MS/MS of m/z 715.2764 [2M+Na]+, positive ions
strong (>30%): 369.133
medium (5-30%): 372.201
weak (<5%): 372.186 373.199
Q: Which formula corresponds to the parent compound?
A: C20H18N4O2
Q: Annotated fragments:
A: 369.133 C20H18N4NaO2+
Q: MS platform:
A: Bruker timsTOF Pro 2
Q: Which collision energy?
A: 20 eV
Q: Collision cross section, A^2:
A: 268.9
